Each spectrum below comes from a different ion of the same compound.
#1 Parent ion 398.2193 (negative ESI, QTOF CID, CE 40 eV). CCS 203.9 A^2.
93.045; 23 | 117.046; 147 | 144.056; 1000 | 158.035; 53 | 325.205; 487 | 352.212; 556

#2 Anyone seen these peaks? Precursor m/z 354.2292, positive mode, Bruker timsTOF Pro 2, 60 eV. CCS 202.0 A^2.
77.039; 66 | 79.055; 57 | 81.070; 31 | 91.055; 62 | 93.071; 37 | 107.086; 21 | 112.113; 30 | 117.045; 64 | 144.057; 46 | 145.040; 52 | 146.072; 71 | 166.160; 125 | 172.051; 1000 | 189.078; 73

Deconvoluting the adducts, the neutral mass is 353.2211 from 398.2193 as [M+HCOO]-, 353.2219 from 354.2292 as [M+H]+.
Question: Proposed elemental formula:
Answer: C20H27N5O
Question: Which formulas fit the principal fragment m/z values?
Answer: from the [M+HCOO]- precursor, 352.212 C20H26N5O-; 325.205 C19H25N4O-; 144.056 C8H6N3-
Question: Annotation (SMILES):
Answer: C1CN(C)CCC12CCC(NC(=O)c1cnn(-c3cccnc3)c1)CC2
Question: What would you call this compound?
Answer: N-{3-methyl-3-azaspiro[5.5]undecan-9-yl}-1-(pyridin-3-yl)-1H-pyrazole-4-carboxamide
